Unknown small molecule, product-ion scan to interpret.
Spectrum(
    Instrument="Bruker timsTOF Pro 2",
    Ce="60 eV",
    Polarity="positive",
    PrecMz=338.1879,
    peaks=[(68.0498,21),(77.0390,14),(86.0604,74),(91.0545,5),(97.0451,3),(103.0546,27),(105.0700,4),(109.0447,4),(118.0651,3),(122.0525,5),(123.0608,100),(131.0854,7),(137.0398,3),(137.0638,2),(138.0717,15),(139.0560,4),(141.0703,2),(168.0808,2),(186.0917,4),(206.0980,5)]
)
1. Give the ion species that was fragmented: [M+H]+
2. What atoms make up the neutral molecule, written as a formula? C17H24FN3O3
3. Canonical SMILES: CC(=O)N1CC(O)CC1C(=O)NCc1ccc(F)c(CN(C)C)c1
